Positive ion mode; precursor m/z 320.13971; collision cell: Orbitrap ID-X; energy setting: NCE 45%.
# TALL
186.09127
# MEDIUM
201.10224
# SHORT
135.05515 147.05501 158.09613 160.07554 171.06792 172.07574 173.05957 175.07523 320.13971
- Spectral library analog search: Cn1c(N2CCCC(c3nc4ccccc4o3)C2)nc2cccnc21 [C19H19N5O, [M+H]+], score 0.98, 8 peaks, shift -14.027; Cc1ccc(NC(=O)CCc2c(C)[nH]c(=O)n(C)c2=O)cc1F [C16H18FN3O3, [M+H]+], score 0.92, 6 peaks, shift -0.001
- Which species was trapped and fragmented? [M+H]+
- Mass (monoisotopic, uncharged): 319.1321
- Proposed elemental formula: C19H17N3O2
- Label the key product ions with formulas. 201.10224 C12H13N2O+, 186.09127 C12H12NO+
- What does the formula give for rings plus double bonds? 13
- Structure, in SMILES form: c1ccc2oc(C3CCCN(c4nc5ccccc5o4)C3)nc2c1
- Identify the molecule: 2-[1-(1,3-Benzoxazol-2-yl)piperidin-3-yl]-1,3-benzoxazole
